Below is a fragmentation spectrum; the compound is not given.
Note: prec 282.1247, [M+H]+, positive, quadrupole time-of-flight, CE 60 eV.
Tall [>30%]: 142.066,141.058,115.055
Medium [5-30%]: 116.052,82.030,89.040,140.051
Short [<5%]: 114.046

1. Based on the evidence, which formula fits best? C16H15N3O2
2. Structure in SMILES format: Cc1noc(C)c1C(=O)NCc1cccc2cccnc12
